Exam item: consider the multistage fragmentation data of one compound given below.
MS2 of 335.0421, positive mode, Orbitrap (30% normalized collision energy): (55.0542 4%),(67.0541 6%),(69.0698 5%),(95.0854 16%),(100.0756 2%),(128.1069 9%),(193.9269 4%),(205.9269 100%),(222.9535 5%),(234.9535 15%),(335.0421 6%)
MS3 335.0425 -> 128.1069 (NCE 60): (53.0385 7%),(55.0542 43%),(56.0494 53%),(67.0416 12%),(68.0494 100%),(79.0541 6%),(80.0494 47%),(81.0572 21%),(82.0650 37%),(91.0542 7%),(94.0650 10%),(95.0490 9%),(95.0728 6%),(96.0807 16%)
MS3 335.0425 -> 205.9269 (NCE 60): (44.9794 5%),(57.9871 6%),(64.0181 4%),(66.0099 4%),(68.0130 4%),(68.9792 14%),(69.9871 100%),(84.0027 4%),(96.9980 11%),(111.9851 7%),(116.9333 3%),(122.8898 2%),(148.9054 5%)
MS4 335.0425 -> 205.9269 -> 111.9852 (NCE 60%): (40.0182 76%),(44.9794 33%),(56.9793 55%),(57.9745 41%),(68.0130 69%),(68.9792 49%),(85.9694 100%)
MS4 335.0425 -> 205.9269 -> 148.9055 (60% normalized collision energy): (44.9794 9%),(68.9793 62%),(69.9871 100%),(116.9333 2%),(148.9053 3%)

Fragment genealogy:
C12H20BrN2O2S+ -(C5H6BrNOS)-> C7H14NO+
C12H20BrN2O2S+ -(C7H15NO)-> C5H5BrNOS+ -(CH3Br)-> C4H2NOS+
C12H20BrN2O2S+ -(C7H15NO)-> C5H5BrNOS+ -(C2H3NO)-> C3H2BrS+
Adduct: [M+H]+
Formula: C12H19BrN2O2S
Smiles: COc1nsc(CNCC(CO)CC2CC2)c1Br
